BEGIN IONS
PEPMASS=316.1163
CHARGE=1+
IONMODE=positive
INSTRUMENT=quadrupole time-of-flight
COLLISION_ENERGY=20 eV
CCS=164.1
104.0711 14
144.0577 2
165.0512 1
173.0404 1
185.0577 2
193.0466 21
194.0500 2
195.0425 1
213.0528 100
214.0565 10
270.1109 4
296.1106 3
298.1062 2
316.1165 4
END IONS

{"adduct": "[M+H]+", "candidate_formulas": "C10H20ClF2N5S (-1.8 ppm), C15H16F3NO3 (+2.5 ppm), C9H21N3O7S (-3.2 ppm), C13H18F5NS (+3.2 ppm), C11H23FNO4PS (+6.6 ppm); 48 CHNOPSFCl formulas within 10 ppm", "formula": "C15H16F3NO3", "smiles": "c1ccc(C(F)(F)F)c(C2CC2C(=O)N(C)C(C)C(=O)O)c1"}
